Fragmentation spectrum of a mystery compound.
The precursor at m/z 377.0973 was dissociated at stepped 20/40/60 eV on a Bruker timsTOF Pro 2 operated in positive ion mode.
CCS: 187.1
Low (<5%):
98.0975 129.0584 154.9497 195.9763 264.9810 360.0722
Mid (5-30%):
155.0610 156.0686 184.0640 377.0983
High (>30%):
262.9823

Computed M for [M+H]+: 377.0973 - 1.0073 = 376.0900
The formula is C17H21BrN4O (+0.4 ppm, RDBE 9).
Can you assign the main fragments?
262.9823 C11H8BrN2O+, loss of C6H14N2
184.0640 C11H8N2O+, loss of C6H14BrN2
156.0686 C10H8N2+, loss of C7H14BrN2O
155.0610 C10H7N2+, loss of C7H15BrN2O
Candidate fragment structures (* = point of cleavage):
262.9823 *C(=O)c1cnn(-c2cccc(Br)c2)c1C
184.0640 *C(=O)c1cnn(-c2cccc(*)c2)c1C
156.0686 *c1cccc(-n2ncc(*)c2C)c1
155.0610 *c1cccc(-n2ncc(*)c2C)c1
Solution: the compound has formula C17H21BrN4O and SMILES Cc1c(C(=O)N2CCC(N)CC2C)cnn1-c1cccc(Br)c1.
